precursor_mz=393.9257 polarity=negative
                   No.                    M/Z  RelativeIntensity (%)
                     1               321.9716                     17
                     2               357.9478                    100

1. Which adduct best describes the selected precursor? [M+Cl]-
2. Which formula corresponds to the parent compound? C9H11Cl2N3O4S2
3. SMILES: CN1C(CCl)Nc2cc(Cl)c(S(N)(=O)=O)cc2S1(=O)=O
4. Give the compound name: methyclothiazide
5. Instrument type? Orbitrap ID-X
6. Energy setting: NCE 15
